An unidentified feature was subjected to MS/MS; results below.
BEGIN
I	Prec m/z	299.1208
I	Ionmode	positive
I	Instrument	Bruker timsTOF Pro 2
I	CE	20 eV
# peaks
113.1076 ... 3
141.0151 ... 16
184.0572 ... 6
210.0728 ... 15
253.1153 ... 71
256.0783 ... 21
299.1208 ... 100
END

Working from [M+H]+: M = 299.1208 - 1.0073 = 298.1135 Da.
Accurate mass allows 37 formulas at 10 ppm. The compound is C14H16F2N2O3 (+2.1 ppm, 7 rings plus double bonds).
My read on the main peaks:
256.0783 C12H12F2NO3+, loss of C2H5N
253.1153 C13H15F2N2O+, loss of formic acid (or H2O + CO) (CH2O2)
210.0728 C11H10F2NO+, loss of C3H7NO2
184.0572 C9H8F2NO+, loss of C5H9NO2
141.0151 C7H3F2O+, loss of C7H14N2O2
Q: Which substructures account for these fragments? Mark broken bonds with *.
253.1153 *C(C)N1CCN(C(=O)c2c(F)cccc2F)CC1
210.0728 *CCN(CC*)C(=O)c1c(F)cccc1F
141.0151 *C(=O)c1c(F)cccc1F
Solution: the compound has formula C14H16F2N2O3 and SMILES C1CN(C(C)C(=O)O)CCN1C(=O)c1c(F)cccc1F.
